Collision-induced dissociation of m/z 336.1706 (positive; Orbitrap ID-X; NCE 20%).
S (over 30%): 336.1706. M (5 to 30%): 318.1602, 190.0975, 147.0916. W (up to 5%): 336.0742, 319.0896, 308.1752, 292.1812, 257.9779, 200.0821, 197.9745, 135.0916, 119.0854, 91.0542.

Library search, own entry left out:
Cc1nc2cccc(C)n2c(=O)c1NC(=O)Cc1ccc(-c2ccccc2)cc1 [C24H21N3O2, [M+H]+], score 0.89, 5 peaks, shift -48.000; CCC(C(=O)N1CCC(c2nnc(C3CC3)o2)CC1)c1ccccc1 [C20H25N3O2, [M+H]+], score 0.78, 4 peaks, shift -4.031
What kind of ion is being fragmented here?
[M+H]+
Theoretical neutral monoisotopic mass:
335.1634
Candidate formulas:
C20H21N3O2 (-0.2 ppm), C13H21N9S (-2.2 ppm), C15H24F3N3S (-2.9 ppm); 18 CHNOPSFCl formulas within 5 ppm
Elemental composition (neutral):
C20H21N3O2
Calculated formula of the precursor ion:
C20H22N3O2+
Which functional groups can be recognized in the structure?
amide; benzene ring; pyridine; pyrimidine
Output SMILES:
CCC(C(=O)Nc1c(C)nc2ccc(C)cn2c1=O)c1ccccc1
